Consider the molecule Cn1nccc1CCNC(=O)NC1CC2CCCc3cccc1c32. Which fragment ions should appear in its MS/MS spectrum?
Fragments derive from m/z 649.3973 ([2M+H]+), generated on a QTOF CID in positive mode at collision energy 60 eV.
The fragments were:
{"msms": [[97.0762, 2], [109.0759, 33], [126.1040, 31], [129.0702, 4], [152.0808, 3], [157.1018, 100], [169.1094, 17]]}
